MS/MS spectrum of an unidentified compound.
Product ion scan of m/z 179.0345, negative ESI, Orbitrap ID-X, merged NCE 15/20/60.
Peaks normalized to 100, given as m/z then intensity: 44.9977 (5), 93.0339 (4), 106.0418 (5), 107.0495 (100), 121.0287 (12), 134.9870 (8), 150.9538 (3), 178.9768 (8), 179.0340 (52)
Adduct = [M-H]-
Neutral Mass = 180.0423
Formula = C9H8O4
Groups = carboxylic acid; phenol; benzene ring
Name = 2-Hydroxy-3-(4-hydroxy-phenyl)-propenoic acid
Smiles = c1cc(C=C(O)C(=O)O)ccc1O
Reported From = Haliclona cymaeformis, Ceratodictyon spongiosum
